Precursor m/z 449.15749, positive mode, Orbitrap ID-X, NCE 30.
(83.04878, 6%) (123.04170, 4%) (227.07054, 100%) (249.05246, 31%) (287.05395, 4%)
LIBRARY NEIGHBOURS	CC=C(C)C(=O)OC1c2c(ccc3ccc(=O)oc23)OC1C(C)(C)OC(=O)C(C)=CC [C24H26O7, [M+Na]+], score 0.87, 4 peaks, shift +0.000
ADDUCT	[M+Na]+
FORMULA	C24H26O7
CLASS	Coumarins and derivatives / Furanocoumarins
GROUPS	ester, benzene ring
SMILES	CC=C(C)C(=O)OC1c2c(ccc3ccc(=O)oc23)OC1C(C)(C)OC(=O)C=C(C)C
NAME	3'-Angeloyloxy-4'-senecioyloxy-2',3'-dihydrooroselol
